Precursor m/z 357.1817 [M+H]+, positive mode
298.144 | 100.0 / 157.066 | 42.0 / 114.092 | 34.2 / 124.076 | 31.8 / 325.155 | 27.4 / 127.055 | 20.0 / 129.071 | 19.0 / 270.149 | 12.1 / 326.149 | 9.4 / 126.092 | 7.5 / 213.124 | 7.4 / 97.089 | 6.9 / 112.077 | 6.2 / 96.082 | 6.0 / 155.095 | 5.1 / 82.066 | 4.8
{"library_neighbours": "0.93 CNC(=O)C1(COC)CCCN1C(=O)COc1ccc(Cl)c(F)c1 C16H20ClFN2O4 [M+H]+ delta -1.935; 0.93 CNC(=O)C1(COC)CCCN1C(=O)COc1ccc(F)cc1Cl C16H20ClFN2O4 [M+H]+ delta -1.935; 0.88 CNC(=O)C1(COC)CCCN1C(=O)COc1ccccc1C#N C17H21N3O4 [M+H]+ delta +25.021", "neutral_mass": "356.1736", "formula": "C20H24N2O4", "fragments": "325.155 C19H21N2O3+; 298.144 C18H20NO3+; 157.066 C11H9O+; 124.076 C7H10NO+; 114.092 C6H12NO+", "neutral_losses": "CH4O (methanol) to 325.155", "groups": "amide; methoxy; benzene ring; pyrrolidine", "smiles": "CNC(=O)C1(COC)CCCN1C(=O)COc1cccc2ccccc12", "instrument": "Bruker timsTOF Pro 2", "collision_energy": "20/40/60 eV combined", "ccs": "178.1"}
